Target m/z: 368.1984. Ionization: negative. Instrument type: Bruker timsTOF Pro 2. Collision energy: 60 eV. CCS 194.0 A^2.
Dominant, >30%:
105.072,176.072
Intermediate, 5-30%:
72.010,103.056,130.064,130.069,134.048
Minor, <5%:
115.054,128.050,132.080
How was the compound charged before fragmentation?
[M-H]-
What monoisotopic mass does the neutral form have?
369.2052
Formulas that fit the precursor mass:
C21H27N3O3 (+1.2 ppm), C15H33Cl2N5O (-1.5 ppm), C18H31ClF3NO (+2.8 ppm), C15H29F2N3O5 (-5.0 ppm); 46 CHNOPSFCl formulas within 10 ppm
Identify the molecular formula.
C21H27N3O3
Structure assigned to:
2-{2-[3,5-dimethyl-1-(2-methylpropyl)-1H-pyrazol-4-yl]acetyl}-1,2,3,4-tetrahydroisoquinoline-3-carboxylic acid
Canonical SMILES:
Cc1nn(CC(C)C)c(C)c1CC(=O)N1Cc2ccccc2CC1C(=O)O
